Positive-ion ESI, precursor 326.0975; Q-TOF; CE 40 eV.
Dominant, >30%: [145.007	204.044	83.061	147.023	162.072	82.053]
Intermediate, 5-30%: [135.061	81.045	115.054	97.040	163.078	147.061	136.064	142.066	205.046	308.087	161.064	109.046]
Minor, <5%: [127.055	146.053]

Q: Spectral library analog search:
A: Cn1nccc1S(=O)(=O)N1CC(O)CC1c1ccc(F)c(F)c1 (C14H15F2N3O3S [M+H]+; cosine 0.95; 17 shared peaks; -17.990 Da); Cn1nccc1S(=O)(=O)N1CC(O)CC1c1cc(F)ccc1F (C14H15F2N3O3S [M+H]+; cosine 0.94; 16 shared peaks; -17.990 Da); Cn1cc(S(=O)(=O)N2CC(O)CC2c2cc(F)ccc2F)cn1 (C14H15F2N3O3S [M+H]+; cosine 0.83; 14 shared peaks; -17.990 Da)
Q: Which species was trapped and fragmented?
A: [M+H]+
Q: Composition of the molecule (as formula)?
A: C14H16FN3O3S
Q: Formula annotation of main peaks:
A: 204.044 C6H10N3O3S+, 162.072 C10H9FN+, 145.007 C4H5N2O2S+, 135.061 C9H8F+, 115.054 C9H7+, 83.061 C4H7N2+, 82.053 C4H6N2+, 81.045 C4H5N2+
Q: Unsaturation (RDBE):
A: 8
Q: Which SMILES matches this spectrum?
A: Cn1nccc1S(=O)(=O)N1CC(O)CC1c1ccc(F)cc1
